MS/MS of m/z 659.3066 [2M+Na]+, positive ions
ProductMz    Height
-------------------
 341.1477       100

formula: C17H22N2O4
fragments: 341.1477 C17H22N2NaO4+
instrument: Bruker timsTOF Pro 2
collision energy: stepped 20/40/60 eV
ccs: 244.5
